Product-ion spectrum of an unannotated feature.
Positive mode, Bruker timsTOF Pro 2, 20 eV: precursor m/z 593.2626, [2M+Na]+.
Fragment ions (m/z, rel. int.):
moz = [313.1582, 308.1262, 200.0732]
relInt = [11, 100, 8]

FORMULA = C17H19NO3
SMILES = O=C(COc1cccc2ccccc12)N1CCCC(O)C1
